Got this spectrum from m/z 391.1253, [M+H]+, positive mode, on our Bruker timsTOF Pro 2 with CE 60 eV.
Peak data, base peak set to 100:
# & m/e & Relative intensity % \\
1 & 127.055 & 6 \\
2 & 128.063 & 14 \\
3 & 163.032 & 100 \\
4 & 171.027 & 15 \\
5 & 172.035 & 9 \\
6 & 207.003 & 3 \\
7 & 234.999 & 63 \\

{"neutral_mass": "390.1169", "precursor_ion": "C20H24ClN2O2S+", "fragments": "234.999 C12H8ClOS+, 172.035 C11H8S+, 171.027 C11H7S+", "formula": "C20H23ClN2O2S", "rdbe": "10", "groups": "amide, benzene ring, piperidine, thiophene, aryl chloride", "smiles": "CC(=O)N(C)C1CCN(C(=O)c2cc(C)c(-c3cccc(Cl)c3)s2)CC1"}
